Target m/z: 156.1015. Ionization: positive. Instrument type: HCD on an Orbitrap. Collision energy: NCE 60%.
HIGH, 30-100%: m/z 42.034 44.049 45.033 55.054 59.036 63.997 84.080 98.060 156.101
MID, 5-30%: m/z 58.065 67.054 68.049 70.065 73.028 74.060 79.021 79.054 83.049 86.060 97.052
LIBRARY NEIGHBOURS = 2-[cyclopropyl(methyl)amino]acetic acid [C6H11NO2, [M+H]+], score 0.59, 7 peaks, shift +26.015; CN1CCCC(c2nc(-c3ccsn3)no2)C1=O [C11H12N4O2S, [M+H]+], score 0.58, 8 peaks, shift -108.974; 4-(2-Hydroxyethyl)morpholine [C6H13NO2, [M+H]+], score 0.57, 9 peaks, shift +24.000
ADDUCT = [M+H]+
FORMULA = C8H13NO2
PRECURSOR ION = C8H14NO2+
DIAGNOSTIC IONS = 84.080 = tetrahydropyridinium (piperidine type); 70.065 = pyrrolinium (proline/pyrrolidine immonium)
CLASS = Morpholines
NP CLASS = Alkaloids > Ornithine alkaloids > Tropane alkaloids
SMILES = CN1C2CC(O)CC1C1OC12
NAME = Scopine
MAIN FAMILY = Solanaceae
